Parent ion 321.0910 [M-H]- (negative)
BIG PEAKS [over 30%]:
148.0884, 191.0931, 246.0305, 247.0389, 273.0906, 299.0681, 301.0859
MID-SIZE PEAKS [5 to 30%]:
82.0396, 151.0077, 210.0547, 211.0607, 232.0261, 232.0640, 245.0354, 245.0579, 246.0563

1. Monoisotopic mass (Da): 322.0997
2. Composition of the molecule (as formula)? C15H16ClFN4O
3. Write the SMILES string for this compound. Fc1ccc(Cl)cc1C(=O)N1CCCCC1c1n[nH]c(C)n1
4. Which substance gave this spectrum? 1-(5-chloro-2-fluorobenzoyl)-2-(5-methyl-1H-1,2,4-triazol-3-yl)piperidine
5. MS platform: Bruker timsTOF Pro 2
6. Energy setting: 40 eV
7. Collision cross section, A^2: 184.3
